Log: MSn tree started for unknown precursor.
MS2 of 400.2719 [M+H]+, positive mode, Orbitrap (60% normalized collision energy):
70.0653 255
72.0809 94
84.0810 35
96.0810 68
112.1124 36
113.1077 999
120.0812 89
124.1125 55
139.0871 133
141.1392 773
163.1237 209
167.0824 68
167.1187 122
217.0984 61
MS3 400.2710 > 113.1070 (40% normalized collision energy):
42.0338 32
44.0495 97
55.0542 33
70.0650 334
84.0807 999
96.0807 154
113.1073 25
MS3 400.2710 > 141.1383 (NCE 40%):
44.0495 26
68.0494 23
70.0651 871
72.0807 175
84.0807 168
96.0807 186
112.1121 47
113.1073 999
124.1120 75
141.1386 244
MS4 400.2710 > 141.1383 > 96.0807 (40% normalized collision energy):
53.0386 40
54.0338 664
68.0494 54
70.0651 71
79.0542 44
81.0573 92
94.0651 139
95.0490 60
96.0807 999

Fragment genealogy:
C22H34N5O2+ -(C16H21N3O2)-> C6H13N2+
C22H34N5O2+ -(C14H17N3O2)-> C8H17N2+ -(C2H7N)-> C6H10N+
Formula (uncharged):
C22H33N5O2
Candidate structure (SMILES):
O=C(CCNC(=O)N1CCC(N2CCCC2)C1)N1CCN(c2ccccc2)CC1
